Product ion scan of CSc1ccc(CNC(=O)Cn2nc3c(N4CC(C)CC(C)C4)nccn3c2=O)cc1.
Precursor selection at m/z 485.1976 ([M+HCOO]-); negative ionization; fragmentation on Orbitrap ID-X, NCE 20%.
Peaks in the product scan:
dominant [over 30%] at m/z 44.998, 439.192.
intermediate [5 to 30%] at m/z 207.058, 184.097.
